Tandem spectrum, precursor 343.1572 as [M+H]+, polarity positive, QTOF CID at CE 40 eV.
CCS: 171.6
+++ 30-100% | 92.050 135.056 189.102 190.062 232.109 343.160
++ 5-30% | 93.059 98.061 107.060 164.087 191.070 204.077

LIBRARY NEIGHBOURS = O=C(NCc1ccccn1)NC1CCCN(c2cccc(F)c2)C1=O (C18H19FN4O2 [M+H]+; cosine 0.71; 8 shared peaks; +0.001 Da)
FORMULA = C18H19FN4O2
FRAGMENTS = 232.109 C12H14N3O2+, 204.077 C10H10N3O2+, 191.070 C9H9N3O2+, 190.062 C9H8N3O2+, 189.102 C11H13N2O+
GROUPS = lactam; urea; benzene ring; pyridine; aryl fluoride
SMILES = O=C(NCc1ccncc1)NC1CCCN(c2cccc(F)c2)C1=O
NAME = 3-[1-(3-fluorophenyl)-2-oxopiperidin-3-yl]-1-[(pyridin-4-yl)methyl]urea
